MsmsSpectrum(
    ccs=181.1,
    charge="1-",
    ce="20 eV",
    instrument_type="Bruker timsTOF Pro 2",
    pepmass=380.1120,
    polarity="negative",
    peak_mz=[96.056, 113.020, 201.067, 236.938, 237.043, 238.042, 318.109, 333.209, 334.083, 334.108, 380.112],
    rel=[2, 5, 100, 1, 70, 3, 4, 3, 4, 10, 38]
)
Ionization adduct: [M+HCOO]-
What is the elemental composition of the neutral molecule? C15H18ClN5O2
Main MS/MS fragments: 334.108 C15H17ClN5O2-; 237.043 C11H10ClN2O2-; 201.067 C11H9N2O2-
DBE: 9
Identify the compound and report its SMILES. Cn1cnnc1CC1(O)CCCN(C(=O)c2ccncc2Cl)C1
